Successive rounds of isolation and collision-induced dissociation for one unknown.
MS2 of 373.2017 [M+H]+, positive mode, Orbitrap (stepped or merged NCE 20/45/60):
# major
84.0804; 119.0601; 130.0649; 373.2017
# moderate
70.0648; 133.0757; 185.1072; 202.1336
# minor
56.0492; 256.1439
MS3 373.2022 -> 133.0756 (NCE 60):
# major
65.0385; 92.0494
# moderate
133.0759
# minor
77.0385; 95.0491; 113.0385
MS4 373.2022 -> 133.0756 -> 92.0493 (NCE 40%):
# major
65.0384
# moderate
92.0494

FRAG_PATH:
C23H25N4O+ -(C15H16N2O)-> C8H9N2+ -(C2H3N)-> C6H6N+
Give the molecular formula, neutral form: C23H24N4O. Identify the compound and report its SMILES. n1c(C2CCCCN2C(=O)CCn2ccc3ccccc32)[nH]c2ccccc12.
